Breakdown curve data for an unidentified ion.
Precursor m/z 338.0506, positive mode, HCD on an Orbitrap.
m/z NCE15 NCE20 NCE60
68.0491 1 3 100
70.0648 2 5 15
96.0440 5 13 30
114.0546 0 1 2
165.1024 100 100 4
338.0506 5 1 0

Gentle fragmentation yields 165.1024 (C9H13N2O+) as the main ion, while stronger fragmentation makes 68.0491 (C4H6N+) the main ion.
Question: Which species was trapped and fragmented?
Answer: [M+H]+
Question: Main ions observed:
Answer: 165.1024 C9H13N2O+, 96.0440 C5H6NO+, 70.0648 C4H8N+, 68.0491 C4H6N+
Question: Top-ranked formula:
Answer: C14H16BrN3O2
Question: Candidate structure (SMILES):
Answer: Cc1nc(CN2CCC(Oc3ccncc3Br)C2)co1
